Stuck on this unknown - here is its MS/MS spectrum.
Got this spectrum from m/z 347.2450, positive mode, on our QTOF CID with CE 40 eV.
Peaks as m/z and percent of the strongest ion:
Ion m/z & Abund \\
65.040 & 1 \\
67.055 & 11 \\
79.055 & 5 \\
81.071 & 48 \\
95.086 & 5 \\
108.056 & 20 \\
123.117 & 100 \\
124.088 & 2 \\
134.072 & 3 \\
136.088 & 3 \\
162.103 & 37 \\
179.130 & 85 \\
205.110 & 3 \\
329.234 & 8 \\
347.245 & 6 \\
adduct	[M+H]+
formula	C19H30N4O2
smiles	CC(C)(C(=O)NC1CCN(c2cccnn2)CC1)C1CCC(O)CC1
